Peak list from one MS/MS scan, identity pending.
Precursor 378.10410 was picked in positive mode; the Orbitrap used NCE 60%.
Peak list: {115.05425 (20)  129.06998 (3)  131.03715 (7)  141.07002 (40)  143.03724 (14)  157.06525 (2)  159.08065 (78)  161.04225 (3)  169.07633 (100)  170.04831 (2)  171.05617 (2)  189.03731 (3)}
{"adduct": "[M+H]+", "formula": "C18H20ClN3O2S", "smiles": "Cc1ccc2cc(S(=O)(=O)NCCn3nc(C)c(Cl)c3C)ccc2c1", "name": "N-[2-(4-chloro-3,5-dimethyl-1H-pyrazol-1-yl)ethyl]-6-methyl-2-naphthalenesulfonamide"}
